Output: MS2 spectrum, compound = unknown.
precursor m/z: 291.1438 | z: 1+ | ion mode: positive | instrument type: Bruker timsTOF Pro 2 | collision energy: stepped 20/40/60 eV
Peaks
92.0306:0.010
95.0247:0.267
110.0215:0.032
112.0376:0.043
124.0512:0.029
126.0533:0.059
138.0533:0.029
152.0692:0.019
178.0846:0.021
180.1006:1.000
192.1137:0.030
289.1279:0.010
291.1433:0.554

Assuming [M+H]+, subtracting the adduct gives 291.1438 - 1.0073 = 290.1365 Da for the neutral.
How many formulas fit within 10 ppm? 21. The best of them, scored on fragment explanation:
C9H18F4N4O2 -0.2 ppm, 99%
C8H19N8O2P -1.2 ppm, 99%
C12H17F3N4O +3.7 ppm, 100%
C10H14N10O +4.5 ppm, 99%
C14H18N4O3 -4.7 ppm, 99%
Candidates C12H17F3N4O and C10H14N10O share identical fragment coverage; final call C12H17F3N4O (+3.7 ppm, RDBE 5).
The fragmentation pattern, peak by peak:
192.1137 C10H14N3O+, loss of C2H4F3N
180.1006 C8H13F3N+, loss of C4H5N3O
126.0533 C4H7F3N+, loss of C8H11N3O
112.0376 C3H5F3N+, loss of C9H13N3O
110.0215 C3H3F3N+, loss of C9H15N3O
95.0247 C4H3N2O+, loss of C8H15F3N2
Putative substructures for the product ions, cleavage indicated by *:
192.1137 *CCC(CC*)CNC(=O)c1cc[nH]n1
180.1006 *CC1CCN(CC(F)(F)F)CC1
95.0247 *C(=O)c1cc[nH]n1
Output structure O=C(NCC1CCN(CC(F)(F)F)CC1)c1cc[nH]n1, formula C12H17F3N4O.
